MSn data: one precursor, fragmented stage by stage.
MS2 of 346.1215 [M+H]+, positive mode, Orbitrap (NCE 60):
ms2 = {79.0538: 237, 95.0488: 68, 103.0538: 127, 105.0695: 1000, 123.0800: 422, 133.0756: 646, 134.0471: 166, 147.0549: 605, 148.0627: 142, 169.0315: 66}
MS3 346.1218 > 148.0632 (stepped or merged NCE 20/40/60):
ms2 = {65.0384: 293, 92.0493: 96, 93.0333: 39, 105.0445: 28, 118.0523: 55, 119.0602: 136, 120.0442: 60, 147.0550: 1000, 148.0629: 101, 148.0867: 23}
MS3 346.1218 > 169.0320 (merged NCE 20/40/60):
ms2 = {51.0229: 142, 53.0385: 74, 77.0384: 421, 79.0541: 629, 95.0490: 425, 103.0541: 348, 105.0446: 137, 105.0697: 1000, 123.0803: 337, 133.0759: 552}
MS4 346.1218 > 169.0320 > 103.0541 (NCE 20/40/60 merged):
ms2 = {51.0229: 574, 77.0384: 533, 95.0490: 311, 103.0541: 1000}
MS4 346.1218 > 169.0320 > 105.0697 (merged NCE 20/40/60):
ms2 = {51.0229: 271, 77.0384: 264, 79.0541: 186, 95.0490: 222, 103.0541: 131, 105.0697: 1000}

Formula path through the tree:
C17H20N3O3S+ -(C9H12NO2S)-> C8H8N2O+
C17H20N3O3S+ -(C9H11N3O)-> C8H9O2S+ -(H2O2S)-> C8H7+
C17H20N3O3S+ -(C9H11N3O)-> C8H9O2S+ -(O2S)-> C8H9+
Empirical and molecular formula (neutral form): C17H19N3O3S. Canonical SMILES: Cc1ccc(S(=O)(=O)NCCn2cc(-c3ccco3)cn2)cc1C.
